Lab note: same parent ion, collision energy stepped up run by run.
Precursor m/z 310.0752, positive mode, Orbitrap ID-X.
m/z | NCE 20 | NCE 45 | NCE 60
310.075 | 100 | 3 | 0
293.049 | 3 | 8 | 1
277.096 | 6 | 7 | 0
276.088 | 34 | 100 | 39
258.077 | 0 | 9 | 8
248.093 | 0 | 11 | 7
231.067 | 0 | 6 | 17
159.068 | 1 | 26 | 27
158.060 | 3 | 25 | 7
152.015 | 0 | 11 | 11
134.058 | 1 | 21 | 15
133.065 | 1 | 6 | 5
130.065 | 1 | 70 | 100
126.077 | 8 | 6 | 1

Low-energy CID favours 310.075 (C15H12N5OS+), whereas high-energy CID favours 130.065 (C9H8N+).
- Which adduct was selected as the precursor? [M+H]+
- Write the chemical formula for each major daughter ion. 159.068 C10H9NO+; 158.060 C10H8NO+; 152.015 C5H4N4S+; 130.065 C9H8N+
- Based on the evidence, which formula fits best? C15H11N5OS
- Any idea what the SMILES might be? c1(SCc2cc(O)nc3ccccc23)ncnc2nc[nH]c12
